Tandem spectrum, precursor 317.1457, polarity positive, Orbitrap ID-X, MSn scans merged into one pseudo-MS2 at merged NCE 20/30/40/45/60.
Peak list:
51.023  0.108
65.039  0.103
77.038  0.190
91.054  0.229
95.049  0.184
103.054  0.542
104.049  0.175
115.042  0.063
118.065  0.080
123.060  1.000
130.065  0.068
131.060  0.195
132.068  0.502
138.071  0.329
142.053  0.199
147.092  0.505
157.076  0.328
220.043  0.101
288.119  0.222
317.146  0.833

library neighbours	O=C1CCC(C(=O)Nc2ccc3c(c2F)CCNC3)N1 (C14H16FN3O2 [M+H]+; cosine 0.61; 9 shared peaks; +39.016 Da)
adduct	[M+H]+
formula	C18H18F2N2O
smiles	CC(C(=O)Nc1ccc2c(c1F)CCNC2)c1ccccc1F
